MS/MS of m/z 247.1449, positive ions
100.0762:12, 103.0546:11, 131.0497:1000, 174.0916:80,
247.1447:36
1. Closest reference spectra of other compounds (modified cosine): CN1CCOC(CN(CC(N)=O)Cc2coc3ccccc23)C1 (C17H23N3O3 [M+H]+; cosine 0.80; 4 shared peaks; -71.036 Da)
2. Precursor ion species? [M+H]+
3. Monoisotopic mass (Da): 246.1368
4. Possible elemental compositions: C7H18N8S (+0.4 ppm), C14H18N2O2 (+3.2 ppm), C13H23ClO2 (-4.2 ppm), C7H15FN8O (+9.5 ppm); 8 CHNOPSFCl formulas within 10 ppm
5. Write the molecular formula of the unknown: C14H18N2O2
6. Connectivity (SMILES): CNC(=O)CC(C)NCc1coc2ccccc12
7. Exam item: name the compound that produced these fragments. 3-{[(1-benzofuran-3-yl)methyl]amino}-N-methylbutanamide
8. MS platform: Bruker timsTOF Pro 2
9. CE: 20 eV
